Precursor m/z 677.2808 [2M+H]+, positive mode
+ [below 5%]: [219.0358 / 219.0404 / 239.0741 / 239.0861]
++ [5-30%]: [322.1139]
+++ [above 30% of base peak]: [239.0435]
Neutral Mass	338.1354
Formula	C16H17F3N4O
Precursor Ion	C32H35F6N8O2+
Smiles	NC1CCN(C(=O)c2cccc(-n3nccc3C(F)(F)F)c2)CC1
Instrument	Bruker timsTOF Pro 2
Collision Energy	60 eV
Ccs	245.2
